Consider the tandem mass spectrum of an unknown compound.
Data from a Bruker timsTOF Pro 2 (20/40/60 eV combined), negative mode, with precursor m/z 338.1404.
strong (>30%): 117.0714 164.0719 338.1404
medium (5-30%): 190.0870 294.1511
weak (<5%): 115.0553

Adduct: [M-H]-
Precursor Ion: C20H20NO4-
Fragments: 294.1511 C19H20NO2-; 190.0870 C11H12NO2-; 164.0719 C9H10NO2-; 117.0714 C9H9-; 115.0553 C9H7-
Formula: C20H21NO4
Smiles: O=C(O)C1CN(C(=O)COCc2ccccc2)CC1c1ccccc1
